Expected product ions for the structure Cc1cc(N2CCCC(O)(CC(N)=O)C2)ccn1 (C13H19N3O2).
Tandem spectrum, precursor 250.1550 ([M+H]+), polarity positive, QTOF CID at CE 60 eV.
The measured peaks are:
                 mass    relative abundance
               92.050                    92
               93.058                   463
               94.065                   239
              107.074                   131
              108.081                   244
              109.077                   102
              118.065                    29
              119.061                    34
              120.082                    98
              121.077                   947
              133.077                   145
              135.093                  1000
              147.093                    35
              163.088                   121
              163.124                   166
              191.119                   380
